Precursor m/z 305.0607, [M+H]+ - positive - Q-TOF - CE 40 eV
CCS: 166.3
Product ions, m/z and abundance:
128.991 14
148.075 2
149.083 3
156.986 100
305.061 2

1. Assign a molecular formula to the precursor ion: C14H11ClFN4O+
2. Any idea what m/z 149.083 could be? C7H9N4+
3. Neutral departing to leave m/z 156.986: C7H8N4
4. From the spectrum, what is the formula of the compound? C14H10ClFN4O
5. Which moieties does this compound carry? amide, benzene ring, pyridine, aryl fluoride, aryl chloride
6. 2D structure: Cc1ccn2c(NC(=O)c3cc(F)ccc3Cl)nnc2c1
7. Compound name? 2-chloro-5-fluoro-N-{7-methyl-[1,2,4]triazolo[4,3-a]pyridin-3-yl}benzamide
